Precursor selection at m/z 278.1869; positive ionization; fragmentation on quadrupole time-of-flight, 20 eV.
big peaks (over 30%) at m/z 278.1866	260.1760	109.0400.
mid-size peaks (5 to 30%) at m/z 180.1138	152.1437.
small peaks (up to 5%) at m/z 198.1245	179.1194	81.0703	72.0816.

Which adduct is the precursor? [M+H]+. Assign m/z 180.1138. C9H14N3O+. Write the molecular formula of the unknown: C15H23N3O2. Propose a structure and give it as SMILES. Cn1cc(C(=O)N2CC(C)(C)OC3(CCCC3)C2)cn1.
